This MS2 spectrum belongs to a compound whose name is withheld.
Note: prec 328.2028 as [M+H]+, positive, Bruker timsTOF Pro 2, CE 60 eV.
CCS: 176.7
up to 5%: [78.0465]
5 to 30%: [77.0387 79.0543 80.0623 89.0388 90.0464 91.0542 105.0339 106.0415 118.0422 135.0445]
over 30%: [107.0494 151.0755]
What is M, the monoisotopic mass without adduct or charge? 327.1947. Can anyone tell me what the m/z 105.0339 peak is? C7H5O+. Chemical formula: C19H25N3O2. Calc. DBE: 9. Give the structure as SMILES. COc1ccc(CNC2CCN(c3ccccn3)CC2)cc1OC. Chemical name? N-[(3,4-dimethoxyphenyl)methyl]-1-(pyridin-2-yl)piperidin-4-amine.
